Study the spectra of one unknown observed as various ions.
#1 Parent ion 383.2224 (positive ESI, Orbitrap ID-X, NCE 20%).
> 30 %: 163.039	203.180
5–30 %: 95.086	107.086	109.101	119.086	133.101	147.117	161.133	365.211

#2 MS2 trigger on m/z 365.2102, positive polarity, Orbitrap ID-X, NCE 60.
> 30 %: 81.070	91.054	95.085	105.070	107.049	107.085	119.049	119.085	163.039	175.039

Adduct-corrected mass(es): 382.2151 from 383.2224 as [M+H]+; 382.2135 from 365.2102 as [M+H-H2O]+.
Determine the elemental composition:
C24H30O4
For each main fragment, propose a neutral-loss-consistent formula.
from the [M+H-H2O]+ precursor, 163.039 C9H7O3+; 119.085 C9H11+; 95.085 C7H11+; 91.054 C7H7+; 81.070 C6H9+
Molecule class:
Phenylpropanoids and polyketides > Coumarins and derivatives
Propose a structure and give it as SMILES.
C=C1CCC2C(C)(C)C(O)CCC2(C)C1COc1ccc2ccc(=O)oc2c1
